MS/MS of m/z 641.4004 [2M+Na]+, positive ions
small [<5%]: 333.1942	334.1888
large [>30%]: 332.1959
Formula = C16H27N3O3
Instrument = Bruker timsTOF Pro 2
Collision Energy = 20 eV
Ccs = 265.9
